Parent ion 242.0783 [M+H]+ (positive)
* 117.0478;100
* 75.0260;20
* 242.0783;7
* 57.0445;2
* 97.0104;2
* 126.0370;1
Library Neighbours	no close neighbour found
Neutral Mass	241.0707
Candidate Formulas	C10H15N3S2 (+1.2 ppm), C15H9F2N (+3.0 ppm), C7H16FN3OS2 (-3.6 ppm), C8H17FNO2PS (+3.6 ppm), C5H7F4N7 (+4.6 ppm); 12 CHNOPSFCl formulas within 5 ppm
Formula	C10H15N3S2
Fragments	117.0478 C4H9N2S+
Smiles	CCSC1=NCN(Cc2cccs2)CN1
Instrument	Orbitrap ID-X
Collision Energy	15% (normalized)
